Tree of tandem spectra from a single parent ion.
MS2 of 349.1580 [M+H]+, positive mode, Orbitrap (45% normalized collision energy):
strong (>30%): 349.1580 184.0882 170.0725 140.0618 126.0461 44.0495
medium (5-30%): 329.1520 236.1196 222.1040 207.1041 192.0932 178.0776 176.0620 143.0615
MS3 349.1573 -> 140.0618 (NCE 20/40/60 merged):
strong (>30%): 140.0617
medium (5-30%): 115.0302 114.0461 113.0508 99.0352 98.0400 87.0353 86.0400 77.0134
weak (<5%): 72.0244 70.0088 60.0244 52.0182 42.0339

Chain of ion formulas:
C16H19F2N6O+ -(C10H12FN3O)-> C6H7FN3+
FORMULA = C16H18F2N6O
SMILES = CCc1nc(N2CC3CN(c4ncc(F)cn4)CC3C2)[nH]c(=O)c1F
